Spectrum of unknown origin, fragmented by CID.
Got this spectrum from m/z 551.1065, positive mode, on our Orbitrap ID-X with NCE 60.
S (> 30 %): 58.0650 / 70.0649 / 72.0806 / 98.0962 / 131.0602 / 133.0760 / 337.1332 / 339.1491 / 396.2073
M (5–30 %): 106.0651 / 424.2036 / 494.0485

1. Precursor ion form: [M+H]+
2. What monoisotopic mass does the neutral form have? 550.0978
3. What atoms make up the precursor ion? C25H24IN6O+
4. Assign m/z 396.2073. C24H24N6+
5. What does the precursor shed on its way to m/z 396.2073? CIO
6. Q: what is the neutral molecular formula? C25H23IN6O
7. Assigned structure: CN1CCN(c2ccc3nc(-c4ccc5nc(-c6ccc(O)c(I)c6)[nH]c5c4)[nH]c3c2)CC1
